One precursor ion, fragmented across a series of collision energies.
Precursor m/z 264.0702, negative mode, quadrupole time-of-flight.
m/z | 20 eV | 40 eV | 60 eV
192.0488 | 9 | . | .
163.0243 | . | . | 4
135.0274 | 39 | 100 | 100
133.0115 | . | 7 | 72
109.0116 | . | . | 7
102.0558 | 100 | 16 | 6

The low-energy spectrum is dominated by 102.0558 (C4H8NO2-), the high-energy spectrum by 135.0274 (C8H7S-).
1. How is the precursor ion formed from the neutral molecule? [M-H]-
2. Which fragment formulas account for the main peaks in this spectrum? 135.0274 C8H7S-, 133.0115 C8H5S-, 102.0558 C4H8NO2-
3. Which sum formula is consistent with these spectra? C13H15NO3S
4. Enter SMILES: CN(CCC(=O)O)C(=O)C1CSc2ccccc21
